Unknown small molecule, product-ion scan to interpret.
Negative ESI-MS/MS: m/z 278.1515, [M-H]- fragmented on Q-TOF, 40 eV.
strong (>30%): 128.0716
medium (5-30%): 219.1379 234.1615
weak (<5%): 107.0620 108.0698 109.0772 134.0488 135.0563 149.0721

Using [M-H]-, the arithmetic 278.1515 + 1.0073 gives 279.1588 Da for M.
Mass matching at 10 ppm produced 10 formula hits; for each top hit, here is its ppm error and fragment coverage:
C14H21N3O3 +1.7 ppm, 100%
C11H22FN3O4 -2.4 ppm, 92%
C8H22N7O2P +5.4 ppm, 95%
Fragment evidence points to C14H21N3O3; deviation +1.7 ppm, 6 rings plus double bonds.
Assigned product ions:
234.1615 C13H20N3O-, loss of carbon dioxide (CO2)
135.0563 C7H7N2O-, loss of C7H13NO2
128.0716 C6H10NO2-, loss of C8H10N2O
The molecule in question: 1-[2-(1,3,5-trimethyl-1H-pyrazol-4-yl)acetyl]piperidine-4-carboxylic acid (C14H21N3O3), SMILES Cc1nn(C)c(C)c1CC(=O)N1CCC(C(=O)O)CC1.
